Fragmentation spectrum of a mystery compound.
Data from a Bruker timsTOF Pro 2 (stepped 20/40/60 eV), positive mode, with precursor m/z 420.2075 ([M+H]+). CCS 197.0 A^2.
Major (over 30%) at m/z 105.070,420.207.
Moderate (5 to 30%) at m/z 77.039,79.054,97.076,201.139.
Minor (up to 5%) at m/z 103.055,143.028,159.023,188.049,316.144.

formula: C20H29N5O3S
smiles: Cc1ccc(CN2CCCN(C(=O)CNS(=O)(=O)c3cn(C)c(C)n3)CC2)cc1
